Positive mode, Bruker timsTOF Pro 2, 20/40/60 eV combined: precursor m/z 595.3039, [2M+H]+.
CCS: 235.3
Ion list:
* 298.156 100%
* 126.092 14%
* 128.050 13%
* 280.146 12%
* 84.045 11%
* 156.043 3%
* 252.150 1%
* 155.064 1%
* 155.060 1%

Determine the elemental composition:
C17H19N3O2
Which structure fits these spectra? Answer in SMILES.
CC(C)N1CCC(NC(=O)c2nccc3ccccc23)C1=O
